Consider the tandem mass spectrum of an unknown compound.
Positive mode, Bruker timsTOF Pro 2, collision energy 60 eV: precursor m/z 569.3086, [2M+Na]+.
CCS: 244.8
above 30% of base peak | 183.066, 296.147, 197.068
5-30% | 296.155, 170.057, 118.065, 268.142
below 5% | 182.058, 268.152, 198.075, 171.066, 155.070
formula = C14H19N5O
smiles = CCCCn1nnc(CN(C)C(=O)c2ccccc2)n1
name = N-[(2-butyl-2H-1,2,3,4-tetrazol-5-yl)methyl]-N-methylbenzamide
